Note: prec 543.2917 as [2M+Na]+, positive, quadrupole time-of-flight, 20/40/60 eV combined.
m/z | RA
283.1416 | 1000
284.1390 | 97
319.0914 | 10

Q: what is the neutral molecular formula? C15H20N2O2. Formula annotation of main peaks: 283.1416 C15H20N2NaO2+.
